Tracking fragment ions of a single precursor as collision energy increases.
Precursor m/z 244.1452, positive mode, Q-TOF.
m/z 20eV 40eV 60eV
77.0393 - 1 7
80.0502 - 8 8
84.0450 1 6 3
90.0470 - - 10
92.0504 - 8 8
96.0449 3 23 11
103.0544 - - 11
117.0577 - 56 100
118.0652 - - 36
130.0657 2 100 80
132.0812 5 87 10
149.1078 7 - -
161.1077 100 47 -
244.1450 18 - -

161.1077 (C10H13N2+) dominates at low energy and 117.0577 (C8H7N+) at high energy.
adduct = [M+H]+
formula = C14H17N3O
name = 3-{1-[(5-methyl-1,3-oxazol-2-yl)methyl]pyrrolidin-2-yl}pyridine
smiles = Cc1cnc(CN2CCCC2c2cccnc2)o1
